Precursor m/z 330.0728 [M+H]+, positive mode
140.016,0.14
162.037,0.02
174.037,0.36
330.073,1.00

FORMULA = C16H15N3OS2
SMILES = Cc1nc(C)c(C(=O)NCc2cccnc2-c2cccs2)s1
INSTRUMENT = Orbitrap ID-X
COLLISION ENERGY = 20% (normalized)
